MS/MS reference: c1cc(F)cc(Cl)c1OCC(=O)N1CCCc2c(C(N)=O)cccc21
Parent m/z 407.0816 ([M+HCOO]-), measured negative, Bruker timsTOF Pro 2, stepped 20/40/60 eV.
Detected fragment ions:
strong (>30%): 144.9862 184.9810 361.0774
medium (5-30%): 175.0872 361.0694
weak (<5%): 341.0706
